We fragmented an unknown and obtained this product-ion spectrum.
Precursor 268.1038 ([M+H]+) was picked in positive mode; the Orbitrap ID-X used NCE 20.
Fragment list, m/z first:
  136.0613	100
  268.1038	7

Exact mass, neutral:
267.0968
Precursor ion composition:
C10H14N5O4+
Q: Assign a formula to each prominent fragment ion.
136.0613 C5H6N5+
Assignment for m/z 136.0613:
C5H6N5+
Name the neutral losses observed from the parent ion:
C5H8O4 (an anhydropentose) to 136.0613
Which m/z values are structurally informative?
136.0613 = protonated adenine
Which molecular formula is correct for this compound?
C10H13N5O4
Rings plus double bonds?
7
Assigned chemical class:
Nucleosides, nucleotides, and analogues > Purine nucleosides
To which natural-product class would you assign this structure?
Carbohydrates; Nucleosides
Present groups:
alcohol; imidazole; pyrimidine
Structure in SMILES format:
Nc1ncnc2c1ncn2C1OC(CO)C(O)C1O
